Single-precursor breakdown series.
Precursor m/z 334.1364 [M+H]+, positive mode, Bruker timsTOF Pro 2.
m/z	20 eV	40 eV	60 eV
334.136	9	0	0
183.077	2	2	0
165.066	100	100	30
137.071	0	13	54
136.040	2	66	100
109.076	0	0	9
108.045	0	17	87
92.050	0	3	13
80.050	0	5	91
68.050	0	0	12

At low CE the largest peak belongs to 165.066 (C8H9N2O2+); by high CE, 136.040 (C7H6NO2+) is largest.
Q: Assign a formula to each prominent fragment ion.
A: 165.066 C8H9N2O2+; 137.071 C7H9N2O+; 136.040 C7H6NO2+; 108.045 C6H6NO+; 68.050 C4H6N+
Q: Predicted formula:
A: C17H17F2N3O2
Q: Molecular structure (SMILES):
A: Cc1nn(C)c(=O)c(C(=O)N2CCCc3cc(F)c(F)cc32)c1C
Q: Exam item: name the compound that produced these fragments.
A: 4-(6,7-difluoro-1,2,3,4-tetrahydroquinoline-1-carbonyl)-2,5,6-trimethyl-2,3-dihydropyridazin-3-one
